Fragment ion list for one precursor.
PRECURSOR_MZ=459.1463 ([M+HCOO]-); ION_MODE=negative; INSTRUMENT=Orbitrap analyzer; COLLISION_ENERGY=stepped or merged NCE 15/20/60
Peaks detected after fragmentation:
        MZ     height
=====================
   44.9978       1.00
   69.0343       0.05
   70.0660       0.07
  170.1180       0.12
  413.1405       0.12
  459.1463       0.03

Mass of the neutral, [M+HCOO]- basis: 459.1463 - 44.9982 = 414.1481 Da
formula_candidates=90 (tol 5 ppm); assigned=C20H28Cl2N2O3; error=+1.0 ppm; rdbe=7
Working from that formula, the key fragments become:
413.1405 C20H27Cl2N2O3-, loss of formic acid from the adduct (CH2O2)
170.1180 C9H16NO2-, loss of C12H13Cl2NO3
70.0660 C4H8N-, loss of C17H21Cl2NO5
69.0343 C4H5O-, loss of C17H24Cl2N2O4
Structural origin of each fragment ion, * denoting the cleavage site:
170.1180 *N1CCOC2(CCOCC2)CC1
70.0660 *NCC(*)(C)C
69.0343 *CCOCC*
Output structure C1COCCC12CCN(C(=O)NCC(C)(C)c1ccc(Cl)c(Cl)c1)CCO2, formula C20H28Cl2N2O3.
